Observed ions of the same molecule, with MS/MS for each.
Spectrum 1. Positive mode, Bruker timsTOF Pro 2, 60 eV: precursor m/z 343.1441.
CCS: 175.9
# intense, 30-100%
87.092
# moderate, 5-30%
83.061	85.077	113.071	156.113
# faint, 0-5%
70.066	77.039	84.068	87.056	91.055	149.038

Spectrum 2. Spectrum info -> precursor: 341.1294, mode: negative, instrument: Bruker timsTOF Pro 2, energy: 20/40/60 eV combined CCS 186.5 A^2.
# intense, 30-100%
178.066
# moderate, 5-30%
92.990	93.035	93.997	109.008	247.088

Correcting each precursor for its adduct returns 342.1368 from 343.1441 as [M+H]+; 342.1367 from 341.1294 as [M-H]-.
Give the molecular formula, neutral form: C14H22N4O4S. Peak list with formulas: from the [M+H]+ precursor, 156.113 C7H14N3O+, 113.071 C5H9N2O+, 87.092 C4H11N2+, 85.077 C4H9N2+, 83.061 C4H7N2+. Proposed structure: CNS(=O)(=O)N1CCN(C(=O)NCCOc2ccccc2)CC1.
